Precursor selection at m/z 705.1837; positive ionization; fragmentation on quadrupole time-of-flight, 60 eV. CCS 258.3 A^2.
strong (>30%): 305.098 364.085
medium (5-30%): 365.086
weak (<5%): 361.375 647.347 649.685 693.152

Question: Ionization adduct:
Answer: [2M+Na]+
Question: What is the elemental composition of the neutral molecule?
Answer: C16H15N5O2S
